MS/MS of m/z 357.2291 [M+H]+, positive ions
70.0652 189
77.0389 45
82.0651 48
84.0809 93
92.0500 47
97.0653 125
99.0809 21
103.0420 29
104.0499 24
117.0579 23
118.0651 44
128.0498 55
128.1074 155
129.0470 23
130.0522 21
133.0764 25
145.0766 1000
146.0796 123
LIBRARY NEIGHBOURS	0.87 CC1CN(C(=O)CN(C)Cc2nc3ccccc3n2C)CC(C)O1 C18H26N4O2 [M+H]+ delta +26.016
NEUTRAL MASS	356.2212
CANDIDATE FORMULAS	C12H30ClFN8O (+0.9 ppm), C20H28N4O2 (+1.7 ppm), C10H29FN10OS (-3.5 ppm), C17H29F5N2 (-9.2 ppm); 36 CHNOPSFCl formulas within 10 ppm
FORMULA	C20H28N4O2
FRAGMENTS	145.0766 C9H9N2+, 128.1074 C7H14NO+, 128.0498 C9H6N+, 97.0653 C6H9O+, 92.0500 C6H6N+, 84.0809 C5H10N+, 82.0651 C5H8N+, 70.0652 C4H8N+
RDBE	9
SMILES	Cn1c(CN2CCCC2C(=O)NCC2CCOCC2)nc2ccccc21
INSTRUMENT	Bruker timsTOF Pro 2
COLLISION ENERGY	60 eV
CCS	191.9
